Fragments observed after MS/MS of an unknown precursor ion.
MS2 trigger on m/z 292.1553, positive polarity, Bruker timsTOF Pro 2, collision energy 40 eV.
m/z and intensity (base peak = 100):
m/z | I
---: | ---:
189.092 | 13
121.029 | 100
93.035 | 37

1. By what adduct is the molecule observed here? [M+H]+
2. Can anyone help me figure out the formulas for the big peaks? 189.092 C12H13O2+, 121.029 C7H5O2+, 93.035 C6H5O+
3. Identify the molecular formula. C16H21NO4
4. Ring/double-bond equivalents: 7
5. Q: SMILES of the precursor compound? CCC(NC(=O)c1cccc(OC2CCCC2)c1)C(=O)O
